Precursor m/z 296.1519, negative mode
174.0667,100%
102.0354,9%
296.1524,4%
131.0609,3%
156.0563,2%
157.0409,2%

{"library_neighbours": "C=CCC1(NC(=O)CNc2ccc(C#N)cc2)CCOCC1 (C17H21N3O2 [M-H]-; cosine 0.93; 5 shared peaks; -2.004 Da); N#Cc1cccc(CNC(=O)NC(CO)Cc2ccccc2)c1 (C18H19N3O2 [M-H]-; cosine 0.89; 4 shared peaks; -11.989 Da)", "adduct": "[M-H]-", "formula": "C16H19N5O", "fragments": "174.0667 C9H8N3O-, 131.0609 C8H7N2-, 102.0354 C7H4N-", "smiles": "CC(C)C(NC(=O)CNc1ccc(C#N)cc1)c1ncc[nH]1", "instrument": "Bruker timsTOF Pro 2", "collision_energy": "20/40/60 eV combined", "ccs": "176.9"}
